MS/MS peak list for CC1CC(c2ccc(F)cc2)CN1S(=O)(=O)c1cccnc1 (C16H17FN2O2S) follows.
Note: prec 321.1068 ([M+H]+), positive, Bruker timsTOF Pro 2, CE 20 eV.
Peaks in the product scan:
144.012 9
178.104 100
321.108 35
Collision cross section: 178.3
